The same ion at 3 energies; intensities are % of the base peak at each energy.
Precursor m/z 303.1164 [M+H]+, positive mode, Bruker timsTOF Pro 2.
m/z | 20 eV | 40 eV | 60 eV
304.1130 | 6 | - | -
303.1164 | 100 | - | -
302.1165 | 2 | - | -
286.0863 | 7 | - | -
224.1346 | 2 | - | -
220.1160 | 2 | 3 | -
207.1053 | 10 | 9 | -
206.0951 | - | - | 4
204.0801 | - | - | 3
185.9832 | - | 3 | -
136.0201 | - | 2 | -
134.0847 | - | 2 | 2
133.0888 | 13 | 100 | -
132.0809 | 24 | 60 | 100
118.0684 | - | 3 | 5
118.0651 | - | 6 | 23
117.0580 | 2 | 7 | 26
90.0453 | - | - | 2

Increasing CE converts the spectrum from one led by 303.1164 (C16H19N2O2S+) to one led by 132.0809 (C9H10N+).
Question: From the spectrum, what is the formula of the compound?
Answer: C16H18N2O2S
Question: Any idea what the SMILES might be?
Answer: Cc1ccc2c(c1)N(Cc1ccccc1S(N)(=O)=O)CC2
